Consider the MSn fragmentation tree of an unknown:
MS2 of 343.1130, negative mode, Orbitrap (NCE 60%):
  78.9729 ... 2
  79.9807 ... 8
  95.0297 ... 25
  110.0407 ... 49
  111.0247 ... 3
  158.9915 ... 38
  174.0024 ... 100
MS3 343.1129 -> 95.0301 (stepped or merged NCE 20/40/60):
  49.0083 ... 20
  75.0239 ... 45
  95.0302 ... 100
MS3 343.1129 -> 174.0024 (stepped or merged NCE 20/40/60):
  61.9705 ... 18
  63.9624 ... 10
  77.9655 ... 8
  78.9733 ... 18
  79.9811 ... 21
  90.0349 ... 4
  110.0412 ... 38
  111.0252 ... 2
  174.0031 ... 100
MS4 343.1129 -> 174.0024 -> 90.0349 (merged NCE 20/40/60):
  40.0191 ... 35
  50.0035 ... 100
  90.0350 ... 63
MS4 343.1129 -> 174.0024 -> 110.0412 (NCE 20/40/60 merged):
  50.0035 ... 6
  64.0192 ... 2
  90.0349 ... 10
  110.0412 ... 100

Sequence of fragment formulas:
C15H20FN2O4S- -(C9H16N2O4S)-> C6H4F-
What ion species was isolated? [M-H]-. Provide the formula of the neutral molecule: C15H21FN2O4S. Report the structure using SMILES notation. O=C(CCCNS(=O)(=O)c1ccc(F)cc1)N1CCOC(C)C1.
